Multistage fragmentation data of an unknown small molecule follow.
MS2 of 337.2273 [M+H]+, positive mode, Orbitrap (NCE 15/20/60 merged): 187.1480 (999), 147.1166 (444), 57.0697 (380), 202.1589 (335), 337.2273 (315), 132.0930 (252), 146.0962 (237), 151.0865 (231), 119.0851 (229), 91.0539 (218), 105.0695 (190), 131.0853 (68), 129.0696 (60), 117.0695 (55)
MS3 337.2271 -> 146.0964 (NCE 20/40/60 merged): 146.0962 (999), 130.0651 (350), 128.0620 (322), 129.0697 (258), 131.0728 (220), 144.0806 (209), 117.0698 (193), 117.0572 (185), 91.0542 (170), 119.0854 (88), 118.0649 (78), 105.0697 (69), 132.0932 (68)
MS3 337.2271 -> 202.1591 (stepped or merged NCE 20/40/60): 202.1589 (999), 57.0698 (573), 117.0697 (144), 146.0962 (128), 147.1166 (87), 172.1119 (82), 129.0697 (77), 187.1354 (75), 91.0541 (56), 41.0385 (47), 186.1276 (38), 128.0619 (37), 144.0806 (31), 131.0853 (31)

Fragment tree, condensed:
C22H29N2O+ -(C12H17NO)-> C10H12N+
C22H29N2O+ -(C8H9NO)-> C14H20N+
FORMULA	C22H28N2O
SMILES	CC(C=NNC(=O)Cc1ccccc1)Cc1ccc(C(C)(C)C)cc1
